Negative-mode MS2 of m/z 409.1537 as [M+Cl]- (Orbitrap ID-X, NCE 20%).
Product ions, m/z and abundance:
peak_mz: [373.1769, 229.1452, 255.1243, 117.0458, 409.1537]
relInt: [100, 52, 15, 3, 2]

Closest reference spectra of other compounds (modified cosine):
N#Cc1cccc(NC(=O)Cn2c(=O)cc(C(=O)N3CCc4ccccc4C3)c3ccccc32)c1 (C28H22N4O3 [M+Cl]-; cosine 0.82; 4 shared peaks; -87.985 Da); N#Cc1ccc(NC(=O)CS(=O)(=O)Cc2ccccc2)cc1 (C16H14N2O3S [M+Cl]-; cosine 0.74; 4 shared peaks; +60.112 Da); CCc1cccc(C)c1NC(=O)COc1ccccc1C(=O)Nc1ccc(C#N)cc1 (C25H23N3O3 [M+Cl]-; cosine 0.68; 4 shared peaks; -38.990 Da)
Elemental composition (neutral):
C21H22N6O
Looking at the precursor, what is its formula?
C21H22ClN6O-
Resolved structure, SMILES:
CN1CCC(NC(=O)Nc2ccc(C#N)cc2)CC1c1nc2ccccc2[nH]1
Which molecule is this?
Glasdegib
